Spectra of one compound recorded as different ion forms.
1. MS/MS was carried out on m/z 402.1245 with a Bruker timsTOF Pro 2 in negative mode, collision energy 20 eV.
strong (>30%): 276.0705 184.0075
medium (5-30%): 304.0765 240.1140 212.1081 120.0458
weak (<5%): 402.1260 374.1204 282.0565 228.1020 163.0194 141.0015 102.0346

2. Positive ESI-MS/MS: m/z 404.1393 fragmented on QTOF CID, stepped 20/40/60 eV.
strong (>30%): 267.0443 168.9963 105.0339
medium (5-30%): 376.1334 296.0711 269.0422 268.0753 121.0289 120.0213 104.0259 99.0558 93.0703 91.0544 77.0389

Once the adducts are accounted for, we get 403.1318 from 402.1245 as [M-H]-, 403.1320 from 404.1393 as [M+H]+.
{"formula": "C18H21N5O4S", "fragments": "from the [M+H]+ precursor, 267.0443 C11H11N2O4S+; 168.9963 C7H5O3S+; 105.0339 C7H5O+; 91.0544 C7H7+; 77.0389 C6H5+", "smiles": "O=S(=O)(c1cccc(C(=O)NCCC2(CCC#C)N=N2)c1)N1CCNC(=O)C1"}
